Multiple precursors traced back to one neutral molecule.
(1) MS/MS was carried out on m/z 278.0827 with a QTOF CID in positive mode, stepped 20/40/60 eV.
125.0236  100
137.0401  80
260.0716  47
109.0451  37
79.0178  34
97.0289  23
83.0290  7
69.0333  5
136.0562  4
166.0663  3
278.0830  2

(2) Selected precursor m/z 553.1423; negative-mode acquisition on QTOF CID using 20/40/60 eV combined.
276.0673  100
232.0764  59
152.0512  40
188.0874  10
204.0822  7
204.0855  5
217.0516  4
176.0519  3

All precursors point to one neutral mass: 277.0754 from 278.0827 as [M+H]+; 277.0748 from 553.1423 as [2M-H]-.
Question: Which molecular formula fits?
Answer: C14H12FNO4
Question: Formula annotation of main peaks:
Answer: from the [M+H]+ precursor, 260.0716 C14H11FNO3+, 137.0401 C8H6FO+, 125.0236 C6H5O3+, 109.0451 C7H6F+, 79.0178 C5H3O+
Question: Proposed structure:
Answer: C(=O)(NCc1ccc(C(=O)O)o1)c1cc(C)cc(F)c1
